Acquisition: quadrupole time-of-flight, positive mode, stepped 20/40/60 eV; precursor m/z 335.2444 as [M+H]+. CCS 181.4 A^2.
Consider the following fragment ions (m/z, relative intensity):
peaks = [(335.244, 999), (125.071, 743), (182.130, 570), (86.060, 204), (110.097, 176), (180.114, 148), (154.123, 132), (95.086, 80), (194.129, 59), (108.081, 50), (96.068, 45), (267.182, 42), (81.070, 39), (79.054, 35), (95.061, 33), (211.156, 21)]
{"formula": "C18H30N4O2", "groups": "secondary amine; tertiary amine; morpholine; pyrazole", "smiles": "CN1CCOC(CNC2CCOC3(CCC3)C2)C1c1ccnn1C", "name": "N-{[(2S,3S)-4-methyl-3-(1-methyl-1H-pyrazol-5-yl)morpholin-2-yl]methyl}-5-oxaspiro[3.5]nonan-8-amine"}
